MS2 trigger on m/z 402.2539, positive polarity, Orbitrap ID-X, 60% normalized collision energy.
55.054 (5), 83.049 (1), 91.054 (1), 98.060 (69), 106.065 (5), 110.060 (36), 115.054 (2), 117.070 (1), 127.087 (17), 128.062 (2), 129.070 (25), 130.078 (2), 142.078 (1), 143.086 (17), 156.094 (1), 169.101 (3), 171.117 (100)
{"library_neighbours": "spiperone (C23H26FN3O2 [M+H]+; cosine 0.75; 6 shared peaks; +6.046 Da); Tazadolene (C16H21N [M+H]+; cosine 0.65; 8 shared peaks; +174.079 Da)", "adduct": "[M+H]+", "neutral_mass": "401.2467", "candidate_formulas": "C26H31N3O (-0.2 ppm), C18H33ClFN7 (-0.9 ppm), C17H37ClFN3O4 (+2.4 ppm), C25H36ClNO (-4.8 ppm); 23 CHNOPSFCl formulas within 5 ppm", "formula": "C26H31N3O", "class": "Organoheterocyclic compounds > Azolidines > Imidazolidines", "groups": "lactam; tertiary amine; aniline nitrogen; benzene ring; piperidine", "smiles": "O=C1NCN(c2ccccc2)C12CCN(C1CCC3CCCc4cccc1c43)CC2"}
